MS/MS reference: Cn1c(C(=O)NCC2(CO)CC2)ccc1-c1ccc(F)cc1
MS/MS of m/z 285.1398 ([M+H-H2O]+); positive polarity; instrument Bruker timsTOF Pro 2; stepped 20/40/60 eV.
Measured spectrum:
127.055 [3] / 133.045 [68] / 146.053 [3] / 147.061 [6] / 174.072 [3] "C11H9FN+" / 202.067 [100] "C12H9FNO+" / 285.141 [25] "C17H18FN2O+"
Ion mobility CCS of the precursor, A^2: 168.2
